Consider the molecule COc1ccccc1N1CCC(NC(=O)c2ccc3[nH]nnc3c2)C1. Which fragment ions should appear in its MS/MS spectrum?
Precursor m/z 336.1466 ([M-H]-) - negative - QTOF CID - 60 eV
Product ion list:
|mass/charge|Int.|Annotation|
|:-:|:-:|:-:|
|89.027|14|C6H3N-|
|90.035|36|C6H4N-|
|117.034|100|C8H5O-|
|118.030|10|C7H4NO-|
|161.047|14|C7H5N4O-|
|173.047|8|C8H5N4O-|
|185.047|8|C9H5N4O-|
|187.063|42|C9H7N4O-|
CCS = 190.3
